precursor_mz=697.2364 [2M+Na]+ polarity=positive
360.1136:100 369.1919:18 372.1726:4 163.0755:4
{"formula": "C16H17F2N3O3", "precursor_ion": "C32H34F4N6NaO6+", "smiles": "COC(=O)CCN(Cc1ccc(F)c(F)c1)C(=O)c1cc(C)n[nH]1", "name": "methyl 3-{N-[(3,4-difluorophenyl)methyl]-1-(3-methyl-1H-pyrazol-5-yl)formamido}propanoate", "instrument": "Bruker timsTOF Pro 2", "collision_energy": "20/40/60 eV combined", "ccs": "250.6"}
